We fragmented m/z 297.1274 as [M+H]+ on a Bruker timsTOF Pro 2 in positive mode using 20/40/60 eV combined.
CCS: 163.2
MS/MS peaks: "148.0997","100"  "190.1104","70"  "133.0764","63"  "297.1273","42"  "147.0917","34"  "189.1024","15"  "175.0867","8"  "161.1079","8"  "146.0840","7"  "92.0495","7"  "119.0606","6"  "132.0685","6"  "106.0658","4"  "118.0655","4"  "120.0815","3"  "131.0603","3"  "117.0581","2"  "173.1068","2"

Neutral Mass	296.1195
Formula	C14H20N2O3S
Smiles	CCCS(=O)(=O)CC(=O)N1CCN(C)c2ccccc21
